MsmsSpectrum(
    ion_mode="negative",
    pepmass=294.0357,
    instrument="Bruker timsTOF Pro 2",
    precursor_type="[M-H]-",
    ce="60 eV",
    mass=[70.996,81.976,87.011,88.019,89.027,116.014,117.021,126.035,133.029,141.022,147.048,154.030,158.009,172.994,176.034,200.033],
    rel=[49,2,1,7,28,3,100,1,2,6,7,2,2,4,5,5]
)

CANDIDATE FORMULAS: C12H10FN3O3S (+1.0 ppm), C7H13F4N3OS2 (-2.2 ppm), C8H14F4NO2PS (+3.7 ppm), C7H16F2NO5PS (-8.5 ppm); 59 CHNOPSFCl formulas within 10 ppm
FORMULA: C12H10FN3O3S
FRAGMENTS: 117.021 C7H3NO-, 89.027 C6H3N-, 88.019 C6H2N-
GROUPS: ester, amide, methoxy, benzene ring, aryl fluoride
NAME: methyl 4-fluoro-3-(4-methyl-1,2,3-thiadiazole-5-amido)benzoate
SMILES: COC(=O)c1ccc(F)c(NC(=O)c2snnc2C)c1
